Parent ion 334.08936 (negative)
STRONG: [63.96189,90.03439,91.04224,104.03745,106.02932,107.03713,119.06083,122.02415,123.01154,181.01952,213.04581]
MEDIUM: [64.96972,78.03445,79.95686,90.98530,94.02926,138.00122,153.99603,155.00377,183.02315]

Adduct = [M-H]-
Candidate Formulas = C8H17F3N5O4P (-1.2 ppm), C12H21N3O4S2 (-2.1 ppm), C11H16F2N5O3P (+2.3 ppm), C12H13N7O5 (-3.5 ppm); 40 CHNOPSFCl formulas within 5 ppm
Formula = C12H21N3O4S2
Fragments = 181.01952 C8H7NO2S-; 123.01154 C3H7O3S-; 63.96189 O2S-
Rdbe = 4
Smiles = CN=S(=O)(c1ccc(NS(=O)(=O)CCOC)cc1)N(C)C
Instrument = Orbitrap ID-X
Collision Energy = NCE 60%
